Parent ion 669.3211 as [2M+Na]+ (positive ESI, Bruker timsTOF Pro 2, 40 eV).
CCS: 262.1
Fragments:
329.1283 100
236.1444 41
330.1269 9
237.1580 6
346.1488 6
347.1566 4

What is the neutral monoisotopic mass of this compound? 323.1645
Precursor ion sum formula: C32H44F2N6NaO6+
Label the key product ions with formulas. 236.1444 C14H19FNO+
m/z 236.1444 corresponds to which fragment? C14H19FNO+
Which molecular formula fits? C16H22FN3O3
Unsaturation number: 7
Q: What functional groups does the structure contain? amide; imide; tertiary amine; urea; benzene ring; piperidine; aryl fluoride
Annotation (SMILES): C1CCN(C(C)C(=O)NC(N)=O)CC1OCc1ccccc1F
